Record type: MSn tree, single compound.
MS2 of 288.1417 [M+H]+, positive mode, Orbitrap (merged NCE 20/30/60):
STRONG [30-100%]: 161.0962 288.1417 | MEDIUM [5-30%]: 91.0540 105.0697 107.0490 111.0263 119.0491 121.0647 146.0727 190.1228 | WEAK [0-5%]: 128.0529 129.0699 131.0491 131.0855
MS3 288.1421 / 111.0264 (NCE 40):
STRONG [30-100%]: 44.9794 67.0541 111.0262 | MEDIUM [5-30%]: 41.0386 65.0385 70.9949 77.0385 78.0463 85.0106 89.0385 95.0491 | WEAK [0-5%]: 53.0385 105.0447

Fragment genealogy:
C17H22NOS+, minus C11H15NO gives C6H7S+
{"formula": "C17H21NOS", "smiles": "COc1cccc2c1CCC(NCCc1cccs1)C2"}
